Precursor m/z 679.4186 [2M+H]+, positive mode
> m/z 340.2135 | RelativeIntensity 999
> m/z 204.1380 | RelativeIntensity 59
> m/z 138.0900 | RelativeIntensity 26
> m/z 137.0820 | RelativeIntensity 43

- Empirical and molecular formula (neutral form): C19H25N5O
- IHD? 10
- Structure, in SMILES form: Cc1nnc2n1CCN(C(C(=O)N1CCCCC1)c1ccccc1)C2
- Give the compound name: 2-{3-methyl-5H,6H,7H,8H-[1,2,4]triazolo[4,3-a]pyrazin-7-yl}-2-phenyl-1-(piperidin-1-yl)ethan-1-one
- Instrument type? Bruker timsTOF Pro 2
- Energy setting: 40 eV
- CCS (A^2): 266.1
